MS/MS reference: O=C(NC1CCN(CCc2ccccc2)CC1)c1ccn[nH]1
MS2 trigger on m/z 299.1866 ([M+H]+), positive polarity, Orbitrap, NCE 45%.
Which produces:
105.070 : 100.0 <C8H9+> | 188.143 : 53.5 <C13H18N+> | 150.066 : 6.3 <C7H8N3O+> | 95.024 : 4.8 <C4H3N2O+> | 178.098 : 4.6 <C9H12N3O+> | 134.096 : 4.1 <C9H12N+> | 84.080 : 3.4 <C5H10N+> | 146.097 : 3.3 <C10H12N+> | 94.040 : 2.8 <C4H4N3+>
